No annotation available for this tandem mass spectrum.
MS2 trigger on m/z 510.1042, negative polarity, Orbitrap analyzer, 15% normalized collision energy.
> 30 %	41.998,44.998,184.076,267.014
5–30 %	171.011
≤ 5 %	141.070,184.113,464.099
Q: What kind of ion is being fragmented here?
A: [M+HCOO]-
Q: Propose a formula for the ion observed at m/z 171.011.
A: C7H7O3S-
Q: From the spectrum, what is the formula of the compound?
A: C25H23NO4S2
Q: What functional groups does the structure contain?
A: amide; methoxy; benzene ring; thiophene
Q: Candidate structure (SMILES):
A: c1cc(OC)ccc1S(=O)(=O)C(CNC(=O)Cc1cccc2ccccc12)c1cccs1
